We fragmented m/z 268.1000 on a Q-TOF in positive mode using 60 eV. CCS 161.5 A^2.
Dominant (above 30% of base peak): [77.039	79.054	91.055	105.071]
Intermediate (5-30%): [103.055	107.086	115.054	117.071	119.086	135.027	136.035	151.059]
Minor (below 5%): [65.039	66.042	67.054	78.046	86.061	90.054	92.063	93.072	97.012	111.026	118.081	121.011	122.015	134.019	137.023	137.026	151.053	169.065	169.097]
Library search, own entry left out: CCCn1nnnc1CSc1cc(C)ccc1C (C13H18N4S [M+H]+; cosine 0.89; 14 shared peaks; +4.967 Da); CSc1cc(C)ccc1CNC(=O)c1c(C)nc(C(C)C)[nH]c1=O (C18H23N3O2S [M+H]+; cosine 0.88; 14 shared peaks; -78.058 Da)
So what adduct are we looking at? [M+H]+
Neutral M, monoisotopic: 267.0929
Top-ranked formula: C13H17NO3S
Formula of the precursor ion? C13H18NO3S+
Give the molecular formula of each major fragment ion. 107.086 C8H11+; 105.071 C8H9+; 103.055 C8H7+; 91.055 C7H7+; 77.039 C6H5+
Detected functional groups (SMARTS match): carboxylic acid, amide, thioether, benzene ring
Proposed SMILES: Cc1ccc(SCC(=O)NC(C)C(=O)O)c(C)c1
